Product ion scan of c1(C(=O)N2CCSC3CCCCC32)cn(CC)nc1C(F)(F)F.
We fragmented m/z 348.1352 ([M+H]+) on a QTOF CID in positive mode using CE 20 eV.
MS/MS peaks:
[348.1363=57 [C15H21F3N3OS+] 328.1291=14 [C15H20F2N3OS+] 268.0693=7 266.0579=18 [C9H11F3N3OS+] 234.0852=11 [C9H11F3N3O+] 191.0435=100 [C7H6F3N2O+] 141.0738=3 [C8H13S+]]
CCS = 174.5
